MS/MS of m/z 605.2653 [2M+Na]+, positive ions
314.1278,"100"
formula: C15H18FN3O2
fragments: 314.1278 C15H18FN3NaO2+
instrument: Bruker timsTOF Pro 2
collision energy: 40 eV
ccs: 234.7
